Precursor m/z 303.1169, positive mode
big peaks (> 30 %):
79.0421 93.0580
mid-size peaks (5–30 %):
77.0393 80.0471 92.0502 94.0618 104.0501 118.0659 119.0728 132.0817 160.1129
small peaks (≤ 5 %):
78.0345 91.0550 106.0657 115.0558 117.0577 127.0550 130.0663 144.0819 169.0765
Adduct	[M+H]+
Neutral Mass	302.1089
Candidate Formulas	C11H21F2O5P (+0.5 ppm), C16H18N2O2S (+2.4 ppm), C15H20ClFO3 (+3.7 ppm); 48 CHNOPSFCl formulas within 10 ppm
Formula	C16H18N2O2S
Precursor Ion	C16H19N2O2S+
Fragments	160.1129 C11H14N+; 132.0817 C9H10N+; 118.0659 C8H8N+; 104.0501 C7H6N+; 93.0580 C6H7N+; 92.0502 C6H6N+; 79.0421 C5H5N+; 77.0393 C6H5+
Diagnostic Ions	77.0393 = phenyl
Groups	aniline nitrogen, sulfonamide, benzene ring, pyridine
Smiles	O=S(=O)(c1cccnc1)N(c1ccccc1)C1CCCC1
Instrument	Bruker timsTOF Pro 2
Collision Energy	60 eV
Ccs	172.1
